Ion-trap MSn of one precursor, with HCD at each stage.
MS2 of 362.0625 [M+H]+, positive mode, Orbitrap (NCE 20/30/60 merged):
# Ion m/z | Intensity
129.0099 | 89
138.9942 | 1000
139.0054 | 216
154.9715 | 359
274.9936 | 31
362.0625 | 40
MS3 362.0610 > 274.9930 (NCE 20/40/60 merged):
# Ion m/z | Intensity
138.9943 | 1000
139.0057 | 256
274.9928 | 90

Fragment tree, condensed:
C18H17ClNO3S+ -(C4H9NO)-> C14H8ClO2S+
Question: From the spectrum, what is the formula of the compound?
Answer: C18H16ClNO3S
Question: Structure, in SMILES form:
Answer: O=C(Oc1ccccc1C(=S)N1CCOCC1)c1ccc(Cl)cc1
